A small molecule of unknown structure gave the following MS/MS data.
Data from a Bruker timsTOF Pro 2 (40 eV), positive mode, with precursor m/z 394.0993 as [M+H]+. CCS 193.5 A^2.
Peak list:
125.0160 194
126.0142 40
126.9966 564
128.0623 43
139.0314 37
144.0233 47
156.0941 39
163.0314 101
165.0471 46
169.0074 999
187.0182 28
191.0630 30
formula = C18H20ClN3O3S
smiles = c1sc(NC(C)=O)nc1C(=O)NCC1(c2cccc(Cl)c2)CCOCC1
name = N-{[4-(3-chlorophenyl)oxan-4-yl]methyl}-2-acetamido-1,3-thiazole-4-carboxamide
